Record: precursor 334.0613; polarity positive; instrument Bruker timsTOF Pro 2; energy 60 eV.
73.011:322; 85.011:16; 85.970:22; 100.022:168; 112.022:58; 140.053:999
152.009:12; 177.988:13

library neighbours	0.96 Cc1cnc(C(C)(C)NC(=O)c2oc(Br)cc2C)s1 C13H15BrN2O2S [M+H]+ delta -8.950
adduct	[M+H]+
candidate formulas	C10H12FN5O5S (-0.9 ppm), C11H18Cl2FNO5 (-1.7 ppm), C9H18F2N3O2PS2 (-1.8 ppm), C11H13F2N5OS2 (+3.2 ppm), C9H19NO8S2 (-3.6 ppm); 89 CHNOPSFCl formulas within 10 ppm
formula	C11H13F2N5OS2
fragments	140.053 C7H10NS+
rdbe	7
smiles	Cc1cnc(C(C)(C)NC(=O)Nc2nnc(C(F)F)s2)s1
